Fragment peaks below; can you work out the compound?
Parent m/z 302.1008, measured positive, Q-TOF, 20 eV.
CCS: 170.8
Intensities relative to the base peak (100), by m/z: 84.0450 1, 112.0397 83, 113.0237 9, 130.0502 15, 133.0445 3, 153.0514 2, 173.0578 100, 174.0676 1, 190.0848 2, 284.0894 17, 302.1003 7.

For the [M+H]+ case the neutral comes to 302.1008 - 1.0073 = 301.0935 Da.
44 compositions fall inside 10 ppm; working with C14H14F3NO3 (+3.1 ppm; RDBE 7).
My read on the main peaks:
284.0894 C14H13F3NO2+, loss of water (H2O)
173.0578 C9H8F3+, loss of C5H7NO3
130.0502 C5H8NO3+, loss of C9H7F3
113.0237 C5H5O3+, loss of C9H10F3N
112.0397 C5H6NO2+, loss of C9H9F3O
Structural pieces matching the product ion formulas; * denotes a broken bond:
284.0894 *C(=O)C1CC1C(=O)NC(C)c1ccc(C(F)(F)F)cc1
173.0578 *C(C)c1ccc(C(F)(F)F)cc1
130.0502 *NC(=O)C1CC1C(=O)O
113.0237 *C(=O)C1CC1C(=O)O
Formula C14H14F3NO3 - structure CC(NC(=O)C1CC1C(=O)O)c1ccc(C(F)(F)F)cc1.
Note: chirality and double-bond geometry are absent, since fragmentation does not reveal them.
